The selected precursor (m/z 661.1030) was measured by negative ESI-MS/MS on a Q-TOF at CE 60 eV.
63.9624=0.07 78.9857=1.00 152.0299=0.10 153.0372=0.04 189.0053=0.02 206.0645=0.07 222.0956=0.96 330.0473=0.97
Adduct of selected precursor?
[2M-H]-
Proposed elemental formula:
C13H17NO5S2
Identify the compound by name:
1-[4-(methanesulfonylmethyl)-5-methylthiophene-2-carbonyl]pyrrolidine-2-carboxylic acid
Top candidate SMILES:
Cc1sc(C(=O)N2CCCC2C(=O)O)cc1CS(C)(=O)=O
